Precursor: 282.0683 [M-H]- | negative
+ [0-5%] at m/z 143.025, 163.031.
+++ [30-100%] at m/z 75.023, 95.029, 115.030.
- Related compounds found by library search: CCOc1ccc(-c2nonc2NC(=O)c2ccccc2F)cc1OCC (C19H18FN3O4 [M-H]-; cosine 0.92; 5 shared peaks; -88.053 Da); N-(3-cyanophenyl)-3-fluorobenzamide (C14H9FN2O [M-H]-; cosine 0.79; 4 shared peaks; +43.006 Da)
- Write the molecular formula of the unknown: C15H10FN3O2
- Fragment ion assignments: 115.030 C7H3N2-, 95.029 C6H4F-, 75.023 C6H3-
- Which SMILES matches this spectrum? O=C(Nc1nonc1-c1ccccc1)c1ccccc1F
- Instrument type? Bruker timsTOF Pro 2
- Energy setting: 60 eV
- CCS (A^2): 161.1
